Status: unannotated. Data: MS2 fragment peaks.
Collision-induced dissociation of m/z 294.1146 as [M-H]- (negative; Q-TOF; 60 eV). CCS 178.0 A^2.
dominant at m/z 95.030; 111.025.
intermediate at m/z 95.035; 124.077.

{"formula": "C15H18FNO4", "groups": "carboxylic acid, amide, methoxy, benzene ring, aryl fluoride", "smiles": "C1CC(NC(=O)c2cc(F)ccc2OC)CCC1C(=O)O", "name": "4-(5-fluoro-2-methoxybenzamido)cyclohexane-1-carboxylic acid"}
